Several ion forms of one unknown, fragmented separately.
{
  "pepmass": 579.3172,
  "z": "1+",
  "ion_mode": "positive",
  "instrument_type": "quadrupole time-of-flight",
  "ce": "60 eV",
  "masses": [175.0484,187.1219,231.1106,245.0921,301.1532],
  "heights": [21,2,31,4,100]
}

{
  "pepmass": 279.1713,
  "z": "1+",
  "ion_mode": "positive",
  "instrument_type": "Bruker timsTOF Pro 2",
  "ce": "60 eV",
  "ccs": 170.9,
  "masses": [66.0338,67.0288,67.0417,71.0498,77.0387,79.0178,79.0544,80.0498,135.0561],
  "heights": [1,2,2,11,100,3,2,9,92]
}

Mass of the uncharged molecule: 278.1640 from 579.3172 as [2M+Na]+, 278.1640 from 279.1713 as [M+H]+.
Q: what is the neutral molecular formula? C15H22N2O3
Annotate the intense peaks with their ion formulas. from the [M+H]+ precursor, 135.0561 C7H7N2O+, 71.0498 C4H7O+
Q: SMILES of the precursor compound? CC(C)(C)n1nc(C(=O)OC2CCOC2)cc1C1CC1
